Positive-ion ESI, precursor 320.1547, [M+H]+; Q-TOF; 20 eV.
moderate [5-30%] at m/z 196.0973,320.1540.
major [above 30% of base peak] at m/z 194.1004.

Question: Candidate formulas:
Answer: C11H24ClF2N3O3 (0.0 ppm), C7H23ClFN9S (+1.4 ppm), C9H20F3N5O4 (+2.1 ppm), C15H21N5OS (+2.3 ppm), C14H23ClFN3O2 (+3.6 ppm); 32 CHNOPSFCl formulas within 10 ppm
Question: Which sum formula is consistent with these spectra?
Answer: C15H21N5OS
Question: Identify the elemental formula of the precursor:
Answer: C15H22N5OS+
Question: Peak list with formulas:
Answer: 194.1004 C11H16NS+
Question: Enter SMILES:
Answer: Cc1csc(C2(NC(=O)Cn3cncn3)CCCCCC2)n1
